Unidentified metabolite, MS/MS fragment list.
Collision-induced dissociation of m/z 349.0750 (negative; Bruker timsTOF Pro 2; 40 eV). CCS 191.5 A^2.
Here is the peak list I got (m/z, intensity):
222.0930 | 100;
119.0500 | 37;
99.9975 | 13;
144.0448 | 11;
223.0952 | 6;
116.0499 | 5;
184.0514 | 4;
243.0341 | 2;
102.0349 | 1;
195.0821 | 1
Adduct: [M-H]-
Ion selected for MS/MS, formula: C18H13N4O2S-
Top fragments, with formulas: 222.0930 C15H12NO-, 144.0448 C9H6NO-, 119.0500 C8H7O-, 116.0499 C8H6N-, 99.9975 C2H2N3S-
Give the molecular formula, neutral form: C18H14N4O2S
SMILES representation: O=C(Nc1nncs1)NC(c1ccccc1)c1cc2ccccc2o1
